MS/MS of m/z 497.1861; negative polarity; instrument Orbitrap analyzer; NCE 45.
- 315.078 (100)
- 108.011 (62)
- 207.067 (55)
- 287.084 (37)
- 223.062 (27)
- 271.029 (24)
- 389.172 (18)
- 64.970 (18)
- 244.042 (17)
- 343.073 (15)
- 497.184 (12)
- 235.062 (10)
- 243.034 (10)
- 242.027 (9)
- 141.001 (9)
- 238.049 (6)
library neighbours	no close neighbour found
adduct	[M-H]-
neutral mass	498.1937
formula	C25H30N4O5S
precursor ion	C25H29N4O5S-
groups	lactam; ketone; tertiary amine; sulfonamide; benzene ring; pyridine; piperidine
smiles	CN(C)S(=O)(=O)c1ccc(C(O)=C2C(=O)C(=O)N(CCN3CCCCC3)C2c2cccnc2)cc1
